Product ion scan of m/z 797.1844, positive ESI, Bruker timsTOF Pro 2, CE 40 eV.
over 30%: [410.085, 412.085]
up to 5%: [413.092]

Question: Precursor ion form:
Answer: [2M+Na]+
Question: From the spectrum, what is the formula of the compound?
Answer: C17H17ClF3N3O2
